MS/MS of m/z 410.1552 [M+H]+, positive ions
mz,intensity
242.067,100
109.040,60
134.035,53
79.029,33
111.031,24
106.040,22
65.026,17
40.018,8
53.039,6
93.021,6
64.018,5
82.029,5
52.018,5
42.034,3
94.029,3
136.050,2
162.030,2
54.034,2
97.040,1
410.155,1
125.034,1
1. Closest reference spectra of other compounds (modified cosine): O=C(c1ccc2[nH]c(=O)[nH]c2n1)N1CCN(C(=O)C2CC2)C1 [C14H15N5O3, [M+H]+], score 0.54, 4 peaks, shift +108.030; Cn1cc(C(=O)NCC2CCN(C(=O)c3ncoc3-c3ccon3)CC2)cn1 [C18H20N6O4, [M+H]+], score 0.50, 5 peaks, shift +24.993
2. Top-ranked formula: C17H18F3N7O2
3. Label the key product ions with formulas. 242.067 C11H8N5O2+, 134.035 C6H4N3O+, 109.040 C5H5N2O+, 106.040 C5H4N3+, 79.029 C4H3N2+, 65.026 C4H3N+, 53.039 C4H5+, 40.018 C2H2N+
4. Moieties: amide; tertiary amine; piperazine; pyrazole; trifluoromethyl
5. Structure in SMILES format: Cc1c(C(=O)N2CCN(CC(F)(F)F)CC2)cnn1-c1nn2cccc2c(=O)[nH]1
6. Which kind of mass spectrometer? Orbitrap ID-X, MSn scans merged into one pseudo-MS2
7. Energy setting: merged NCE 20/30/40/60
